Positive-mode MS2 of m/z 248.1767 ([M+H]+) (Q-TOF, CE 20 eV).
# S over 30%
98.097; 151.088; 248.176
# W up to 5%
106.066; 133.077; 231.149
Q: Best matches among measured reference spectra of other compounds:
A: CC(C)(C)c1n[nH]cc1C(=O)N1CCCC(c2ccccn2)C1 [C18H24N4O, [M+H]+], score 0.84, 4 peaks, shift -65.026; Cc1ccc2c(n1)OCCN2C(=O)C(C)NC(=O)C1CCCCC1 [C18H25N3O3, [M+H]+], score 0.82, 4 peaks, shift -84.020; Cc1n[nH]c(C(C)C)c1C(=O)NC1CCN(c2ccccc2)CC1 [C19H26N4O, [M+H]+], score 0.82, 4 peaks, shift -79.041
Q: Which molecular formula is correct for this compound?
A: C14H21N3O
Q: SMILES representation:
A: CC1(NC(=O)CCc2ccncc2)CCNCC1
